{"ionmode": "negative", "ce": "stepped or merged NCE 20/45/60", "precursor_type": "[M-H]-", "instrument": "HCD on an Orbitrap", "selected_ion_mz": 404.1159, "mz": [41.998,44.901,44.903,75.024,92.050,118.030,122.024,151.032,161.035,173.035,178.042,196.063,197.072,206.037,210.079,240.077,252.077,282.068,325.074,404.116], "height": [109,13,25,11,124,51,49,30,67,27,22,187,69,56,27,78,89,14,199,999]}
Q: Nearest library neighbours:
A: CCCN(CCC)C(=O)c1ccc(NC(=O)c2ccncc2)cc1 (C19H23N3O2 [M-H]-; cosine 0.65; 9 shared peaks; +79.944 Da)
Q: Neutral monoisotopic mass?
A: 405.1244
Q: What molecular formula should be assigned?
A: C23H20ClN3O2
Q: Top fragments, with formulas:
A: 325.074 C18H14ClN2O2-; 92.050 C6H6N-; 41.998 CNO-
Q: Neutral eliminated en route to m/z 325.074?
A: C5H5N
Q: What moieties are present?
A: amide, benzene ring, pyridine, aryl chloride
Q: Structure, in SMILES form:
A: O=C(NCC1(c2ccc(Cl)cc2)CC1)c1ccc(NC(=O)c2ccncc2)cc1
